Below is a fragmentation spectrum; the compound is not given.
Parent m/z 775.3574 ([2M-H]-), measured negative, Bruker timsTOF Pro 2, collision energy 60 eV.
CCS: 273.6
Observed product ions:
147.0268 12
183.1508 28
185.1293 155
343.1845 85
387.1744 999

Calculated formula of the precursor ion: C42H55N4O6S2-. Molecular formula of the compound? C21H28N2O3S. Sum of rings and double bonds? 9. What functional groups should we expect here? carboxylic acid, amide, tertiary amine, benzene ring, thiophene. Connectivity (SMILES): CN(CC(=O)O)C1CCCN(C(=O)CCCc2csc3ccccc23)CC1.
